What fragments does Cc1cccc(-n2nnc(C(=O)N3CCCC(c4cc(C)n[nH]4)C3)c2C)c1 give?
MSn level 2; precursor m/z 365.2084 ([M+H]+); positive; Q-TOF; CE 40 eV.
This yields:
91.055 7 C7H7+
95.061 12 C5H7N2+
131.073 8 C9H9N+
132.080 22 C9H10N+
133.078 8 C8H9N2+
135.092 6 C8H11N2+
144.081 33
146.092 13
147.092 27 C9H11N2+
149.108 14 C9H13N2+
159.093 11
164.119 22 C9H14N3+
166.134 8 C9H16N3+
172.076 58
174.092 100
190.098 9 C10H12N3O+
230.129 14
